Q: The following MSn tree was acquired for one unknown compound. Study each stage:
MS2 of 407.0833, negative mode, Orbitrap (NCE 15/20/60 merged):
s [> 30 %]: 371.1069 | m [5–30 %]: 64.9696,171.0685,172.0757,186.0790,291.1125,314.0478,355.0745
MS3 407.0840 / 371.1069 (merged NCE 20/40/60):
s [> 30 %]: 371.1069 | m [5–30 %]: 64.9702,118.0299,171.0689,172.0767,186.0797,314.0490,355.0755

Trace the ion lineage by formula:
C19H20ClN2O4S-, minus ClH gives C19H19N2O4S-
Adduct: [M+Cl]-
Formula: C19H20N2O4S
Smiles: COc1ccc(CNS(=O)(=O)c2ccc(-c3c(C)noc3C)cc2)cc1
Name: 4-(3,5-DIMETHYL-1,2-OXAZOL-4-YL)-N-[(4-METHOXYPHENYL)METHYL]BENZENE-1-SULFONAMIDE
